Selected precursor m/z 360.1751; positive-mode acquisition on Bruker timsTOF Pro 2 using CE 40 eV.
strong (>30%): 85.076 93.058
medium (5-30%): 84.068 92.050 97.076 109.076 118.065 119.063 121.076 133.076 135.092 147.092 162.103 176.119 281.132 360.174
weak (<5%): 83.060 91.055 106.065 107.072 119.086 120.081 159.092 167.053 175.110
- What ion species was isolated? [M+H]+
- What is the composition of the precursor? C19H26N3O2S+
- Annotate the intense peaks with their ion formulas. 135.092 C8H11N2+, 93.058 C6H7N+, 85.076 C4H9N2+
- Anyone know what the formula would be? C19H25N3O2S
- Index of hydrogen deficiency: 9
- Functional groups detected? tertiary amine, sulfonamide, benzene ring, pyridine, piperazine
- Please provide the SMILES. CC(C)c1ccc(S(=O)(=O)N2CCN(Cc3ccccn3)CC2)cc1
- Identity: 1-[4-(propan-2-yl)benzenesulfonyl]-4-[(pyridin-2-yl)methyl]piperazine
